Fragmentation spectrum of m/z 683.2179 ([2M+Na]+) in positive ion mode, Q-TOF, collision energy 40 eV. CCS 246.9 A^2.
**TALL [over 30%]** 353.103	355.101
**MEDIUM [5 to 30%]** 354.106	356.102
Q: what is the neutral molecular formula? C18H19ClN2O2
